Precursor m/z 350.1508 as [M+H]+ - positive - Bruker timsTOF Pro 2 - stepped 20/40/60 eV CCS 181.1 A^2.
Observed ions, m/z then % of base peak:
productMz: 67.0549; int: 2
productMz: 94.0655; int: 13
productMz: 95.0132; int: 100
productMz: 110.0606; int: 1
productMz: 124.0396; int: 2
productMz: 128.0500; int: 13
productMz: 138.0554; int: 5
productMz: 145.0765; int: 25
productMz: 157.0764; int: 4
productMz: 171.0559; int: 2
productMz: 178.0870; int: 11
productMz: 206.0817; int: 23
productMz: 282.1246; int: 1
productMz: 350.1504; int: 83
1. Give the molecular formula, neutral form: C20H19N3O3
2. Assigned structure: O=C(Nc1ccc2ccccc2n1)C1CCCN(C(=O)c2ccco2)C1
